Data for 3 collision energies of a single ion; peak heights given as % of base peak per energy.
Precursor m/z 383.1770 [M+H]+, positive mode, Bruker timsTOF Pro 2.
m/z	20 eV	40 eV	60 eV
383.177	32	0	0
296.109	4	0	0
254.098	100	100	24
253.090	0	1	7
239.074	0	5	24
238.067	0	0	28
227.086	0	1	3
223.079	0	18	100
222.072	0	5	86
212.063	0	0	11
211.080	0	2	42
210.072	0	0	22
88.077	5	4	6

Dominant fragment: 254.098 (C16H13FNO+) at low energy, 223.079 (C15H10FN+) at high energy.
{"fragments": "254.098 C16H13FNO+, 239.074 C15H10FNO+, 238.067 C15H9FNO+, 223.079 C15H10FN+, 222.072 C15H9FN+, 211.080 C14H10FN+, 210.072 C14H9FN+", "formula": "C22H23FN2O3", "smiles": "N1(C(=O)CCc2c(-c3ccc(OC)cc3)[nH]c3ccc(F)cc23)CCOCC1", "name": "3-[5-fluoro-2-(4-methoxyphenyl)-1H-indol-3-yl]-1-(morpholin-4-yl)propan-1-one"}
